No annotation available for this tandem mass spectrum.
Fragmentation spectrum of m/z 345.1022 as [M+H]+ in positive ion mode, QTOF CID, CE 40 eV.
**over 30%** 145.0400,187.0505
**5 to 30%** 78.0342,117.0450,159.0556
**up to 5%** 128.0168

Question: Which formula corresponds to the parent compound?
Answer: C16H16N4O3S
Question: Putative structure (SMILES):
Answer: c1(CN(C)C(=O)c2c(-c3ccccn3)noc2C)cc(OC)ns1
Question: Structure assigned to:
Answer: N-[(3-methoxy-1,2-thiazol-5-yl)methyl]-N,5-dimethyl-3-(pyridin-2-yl)-1,2-oxazole-4-carboxamide
